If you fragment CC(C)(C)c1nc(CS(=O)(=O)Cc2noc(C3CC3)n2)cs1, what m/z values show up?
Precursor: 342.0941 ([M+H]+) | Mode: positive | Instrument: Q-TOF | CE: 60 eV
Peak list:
strong (>30%): 98.006 [C4H4NS+] 140.054 [C7H10NS+] 155.077 [C8H13NS+]
medium (5-30%): 70.995 112.022 154.069 [C8H12NS+]
weak (<5%): 85.011
CCS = 177.3
